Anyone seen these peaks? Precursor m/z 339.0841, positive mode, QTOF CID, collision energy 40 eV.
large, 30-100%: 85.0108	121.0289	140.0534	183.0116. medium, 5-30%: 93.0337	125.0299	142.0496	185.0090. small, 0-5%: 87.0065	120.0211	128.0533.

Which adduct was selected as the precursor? [M+H]+. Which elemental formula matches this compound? C15H18N2O3S2. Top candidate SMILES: N(CCc1csc(CC)n1)C(=O)c1ccc(S(C)(=O)=O)cc1.
